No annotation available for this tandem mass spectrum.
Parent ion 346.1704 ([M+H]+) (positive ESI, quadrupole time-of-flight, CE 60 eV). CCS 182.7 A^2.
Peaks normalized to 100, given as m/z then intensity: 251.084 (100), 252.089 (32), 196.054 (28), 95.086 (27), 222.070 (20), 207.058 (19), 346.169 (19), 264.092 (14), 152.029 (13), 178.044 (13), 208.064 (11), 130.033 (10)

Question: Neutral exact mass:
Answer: 345.1623
Question: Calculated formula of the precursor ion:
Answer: C17H24N5OS+
Question: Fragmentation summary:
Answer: 264.092 C11H14N5OS+; 251.084 C10H13N5OS+; 208.064 C8H10N5S+; 95.086 C7H11+
Question: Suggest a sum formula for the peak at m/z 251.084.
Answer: C10H13N5OS+
Question: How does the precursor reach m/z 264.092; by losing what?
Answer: C6H10
Question: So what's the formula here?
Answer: C17H23N5OS
Question: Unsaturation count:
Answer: 9
Question: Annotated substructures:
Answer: aniline nitrogen, morpholine, thiazole
Question: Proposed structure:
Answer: c1sc(N2CCOCC2)nc1-c1nnc2n1CC1CCCC(C2)C1
